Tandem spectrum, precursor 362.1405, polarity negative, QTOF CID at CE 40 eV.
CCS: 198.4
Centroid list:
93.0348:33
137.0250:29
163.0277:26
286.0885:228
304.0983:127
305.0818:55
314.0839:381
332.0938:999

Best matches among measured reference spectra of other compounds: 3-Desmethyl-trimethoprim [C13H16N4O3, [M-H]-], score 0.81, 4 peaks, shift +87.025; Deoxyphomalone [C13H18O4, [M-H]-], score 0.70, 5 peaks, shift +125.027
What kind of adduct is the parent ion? [M-H]-
Molecular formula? C22H21NO4
Which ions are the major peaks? 332.0938 C20H14NO4-; 314.0839 C20H12NO3-; 304.0983 C19H14NO3-; 286.0885 C19H12NO2-; 93.0348 C6H5O-
Contained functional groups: amide; methoxy; benzene ring
Putative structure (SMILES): O(c1ccccc1)c1cccc(C(=O)Nc2cc(OC)c(OC)cc2C)c1
